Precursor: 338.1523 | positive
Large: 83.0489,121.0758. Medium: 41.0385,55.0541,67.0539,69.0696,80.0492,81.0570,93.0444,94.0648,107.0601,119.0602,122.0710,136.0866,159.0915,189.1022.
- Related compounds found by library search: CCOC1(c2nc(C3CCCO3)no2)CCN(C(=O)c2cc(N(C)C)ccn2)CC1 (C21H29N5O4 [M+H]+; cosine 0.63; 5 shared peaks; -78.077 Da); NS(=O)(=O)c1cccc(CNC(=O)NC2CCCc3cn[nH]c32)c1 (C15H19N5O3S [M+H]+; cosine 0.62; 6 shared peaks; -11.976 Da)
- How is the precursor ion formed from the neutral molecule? [M+H]+
- Empirical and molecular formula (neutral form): C16H23N3O3S
- Functional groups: sulfonamide; pyridine; pyrrolidine
- 2D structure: CC1CC(NS(=O)(=O)c2cccc(N3CC4COCC4C3)n2)C1
- MS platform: Orbitrap ID-X
- Energy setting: NCE 60%
